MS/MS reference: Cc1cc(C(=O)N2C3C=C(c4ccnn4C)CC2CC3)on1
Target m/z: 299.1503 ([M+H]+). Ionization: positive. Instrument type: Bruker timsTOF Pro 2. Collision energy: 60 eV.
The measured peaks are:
174.1032 ... 476 = C10H12N3+
160.0875 ... 1000 = C9H10N3+
133.0756 ... 389 = C8H9N2+
130.0657 ... 365 = C9H8N+
117.0578 ... 539 = C8H7N+
91.0548 ... 475 = C7H7+
82.0295 ... 901 = C4H4NO+
